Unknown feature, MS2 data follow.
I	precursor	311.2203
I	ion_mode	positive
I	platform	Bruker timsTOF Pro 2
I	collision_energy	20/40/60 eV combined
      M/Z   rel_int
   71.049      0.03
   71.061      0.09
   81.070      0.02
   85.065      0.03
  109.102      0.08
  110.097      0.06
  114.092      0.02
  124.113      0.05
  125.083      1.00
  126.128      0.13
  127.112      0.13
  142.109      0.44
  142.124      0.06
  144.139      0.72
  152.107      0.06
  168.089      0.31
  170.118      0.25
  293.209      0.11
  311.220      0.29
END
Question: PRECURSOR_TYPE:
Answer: [M+H]+
Question: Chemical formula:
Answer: C14H26N6O2
Question: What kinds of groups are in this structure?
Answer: alcohol, aniline nitrogen, urea, pyrrolidine
Question: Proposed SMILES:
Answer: CCCC1(CO)CCCN1C(=O)NCc1nnc(N(C)C)[nH]1
